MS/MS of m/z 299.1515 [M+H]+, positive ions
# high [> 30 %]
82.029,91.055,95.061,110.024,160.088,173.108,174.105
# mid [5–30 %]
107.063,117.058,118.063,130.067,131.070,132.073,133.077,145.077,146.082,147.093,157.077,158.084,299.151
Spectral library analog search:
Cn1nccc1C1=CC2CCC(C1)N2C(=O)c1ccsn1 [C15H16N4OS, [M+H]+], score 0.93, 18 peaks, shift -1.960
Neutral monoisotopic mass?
298.1430
What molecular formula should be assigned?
C16H18N4O2
Determine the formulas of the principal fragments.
173.108 C11H13N2+, 160.088 C9H10N3+, 82.029 C4H4NO+
Translate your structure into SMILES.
Cc1cc(C(=O)N2C3C=C(c4ccnn4C)CC2CC3)on1
Which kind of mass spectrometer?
Bruker timsTOF Pro 2
Which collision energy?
40 eV
